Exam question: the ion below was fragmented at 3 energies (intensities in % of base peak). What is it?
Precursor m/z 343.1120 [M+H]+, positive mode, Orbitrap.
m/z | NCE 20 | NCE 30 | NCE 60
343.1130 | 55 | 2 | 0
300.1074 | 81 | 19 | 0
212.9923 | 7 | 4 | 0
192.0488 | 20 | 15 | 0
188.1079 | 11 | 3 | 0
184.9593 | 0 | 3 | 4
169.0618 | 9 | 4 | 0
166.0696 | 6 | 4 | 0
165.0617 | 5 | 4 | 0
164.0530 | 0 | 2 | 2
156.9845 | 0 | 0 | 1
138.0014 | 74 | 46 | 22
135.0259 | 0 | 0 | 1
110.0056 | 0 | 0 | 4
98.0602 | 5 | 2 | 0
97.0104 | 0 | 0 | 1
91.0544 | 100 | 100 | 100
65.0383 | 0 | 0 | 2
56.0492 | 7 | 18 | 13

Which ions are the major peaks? 300.1074 C17H18NO2S+, 192.0488 C10H10NOS+, 188.1079 C12H14NO+, 138.0014 C6H4NOS+, 91.0544 C7H7+. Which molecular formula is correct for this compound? C18H18N2O3S. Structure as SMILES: CC1=C(C(=O)OCc2ccccc2)C(c2ccsc2)NC(=O)N1C.
